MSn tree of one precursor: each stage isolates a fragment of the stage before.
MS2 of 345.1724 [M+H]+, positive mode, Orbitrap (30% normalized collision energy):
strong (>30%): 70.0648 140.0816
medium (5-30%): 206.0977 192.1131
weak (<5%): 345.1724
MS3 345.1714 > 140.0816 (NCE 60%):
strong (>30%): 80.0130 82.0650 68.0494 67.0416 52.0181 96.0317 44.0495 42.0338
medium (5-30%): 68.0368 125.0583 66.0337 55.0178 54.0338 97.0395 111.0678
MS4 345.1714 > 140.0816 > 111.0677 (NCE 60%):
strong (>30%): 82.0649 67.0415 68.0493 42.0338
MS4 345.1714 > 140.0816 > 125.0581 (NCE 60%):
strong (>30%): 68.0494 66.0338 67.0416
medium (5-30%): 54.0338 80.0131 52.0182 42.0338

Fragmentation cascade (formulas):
C18H22FN4O2+ -(C12H12FNO)-> C6H10N3O+ -(HN2)-> C6H9NO+
C18H22FN4O2+ -(C12H12FNO)-> C6H10N3O+ -(CH3)-> C5H7N3O+
Q: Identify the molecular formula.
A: C18H21FN4O2
Q: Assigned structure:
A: CN(C)c1ccc(OC2CCN(C(=O)Cc3ccc(F)cc3)C2)nn1
